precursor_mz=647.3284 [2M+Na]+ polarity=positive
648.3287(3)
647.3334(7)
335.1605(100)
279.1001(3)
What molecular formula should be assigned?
C16H20N6O
Ring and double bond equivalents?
10
Identify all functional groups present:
amide; pyridine
Any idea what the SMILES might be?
CC1(C)CN(C(=O)c2nc3n(n2)CCCN3)C1c1ccncc1
What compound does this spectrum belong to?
4-(3,3-dimethyl-1-{4H,5H,6H,7H-[1,2,4]triazolo[1,5-a]pyrimidine-2-carbonyl}azetidin-2-yl)pyridine
Instrument:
Bruker timsTOF Pro 2
Energy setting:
20/40/60 eV combined
Collision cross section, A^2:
262.7
